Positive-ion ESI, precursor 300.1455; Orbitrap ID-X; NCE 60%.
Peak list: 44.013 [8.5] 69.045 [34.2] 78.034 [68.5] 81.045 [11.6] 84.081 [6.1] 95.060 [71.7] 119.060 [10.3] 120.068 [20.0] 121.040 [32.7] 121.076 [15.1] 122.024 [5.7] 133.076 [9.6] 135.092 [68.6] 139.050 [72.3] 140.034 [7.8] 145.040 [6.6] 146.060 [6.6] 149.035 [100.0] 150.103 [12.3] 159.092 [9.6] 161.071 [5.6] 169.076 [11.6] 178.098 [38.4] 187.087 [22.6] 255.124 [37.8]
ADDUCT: [M+H]+
FORMULA: C15H17N5O2
SMILES: n1cc[nH]c1C1CCCN(C(=O)c2ccc(C(N)=O)nc2)C1
